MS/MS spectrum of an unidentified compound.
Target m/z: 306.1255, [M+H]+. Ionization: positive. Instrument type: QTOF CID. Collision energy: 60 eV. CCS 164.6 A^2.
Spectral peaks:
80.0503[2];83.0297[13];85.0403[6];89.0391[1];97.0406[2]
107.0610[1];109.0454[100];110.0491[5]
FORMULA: C15H16FN3O3
SMILES: O=C(Cc1ccccc1F)NC1COCC1Oc1cn[nH]c1
